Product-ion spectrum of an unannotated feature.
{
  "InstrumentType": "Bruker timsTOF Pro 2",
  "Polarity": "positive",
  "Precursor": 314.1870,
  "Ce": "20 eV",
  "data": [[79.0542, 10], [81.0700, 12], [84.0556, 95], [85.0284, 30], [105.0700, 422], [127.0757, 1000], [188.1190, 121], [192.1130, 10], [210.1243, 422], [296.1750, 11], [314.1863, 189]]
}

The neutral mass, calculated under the [M+H]+ assumption, is 314.1870 - 1.0073 = 313.1797 Da.
Exam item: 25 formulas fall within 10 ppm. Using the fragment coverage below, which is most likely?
C15H24FN3O3 -1.4 ppm, 100%
C18H23N3O2 +2.2 ppm, 100%
C16H28NO3P -3.1 ppm, 100%
C17H28ClNO2 -3.6 ppm, 100%
Parsimony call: C18H23N3O2 (+2.2 ppm, RDBE 9) beats C15H24FN3O3, which covers the fragments equally but needs more heteroatom kinds.
Taking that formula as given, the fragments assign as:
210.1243 C10H16N3O2+, loss of C8H8
188.1190 C11H14N3+, loss of C7H10O2
127.0757 C7H11O2+, loss of C11H13N3
105.0700 C8H9+, loss of C10H15N3O2
85.0284 C4H5O2+, loss of C14H19N3
84.0556 C3H6N3+, loss of C15H18O2
Substructures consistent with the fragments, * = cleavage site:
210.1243 *n1ccc(NC(=O)CCC2CCCO2)n1
188.1190 *Nc1ccn(C(C)c2ccccc2)n1
127.0757 *C(=O)CCC1CCCO1
105.0700 *C(C)c1ccccc1
Output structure CC(c1ccccc1)n1ccc(NC(=O)CCC2CCCO2)n1, formula C18H23N3O2.
